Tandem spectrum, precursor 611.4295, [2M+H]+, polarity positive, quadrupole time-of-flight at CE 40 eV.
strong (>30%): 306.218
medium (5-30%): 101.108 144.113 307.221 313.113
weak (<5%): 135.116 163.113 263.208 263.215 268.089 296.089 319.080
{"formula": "C17H27N3O2", "fragments": "306.218 C17H28N3O2+; 144.113 C6H14N3O+; 101.108 C5H13N2+", "smiles": "NC(=O)N1CCCN(C(=O)C2C3CC4CC(C3)CC2C4)CC1"}
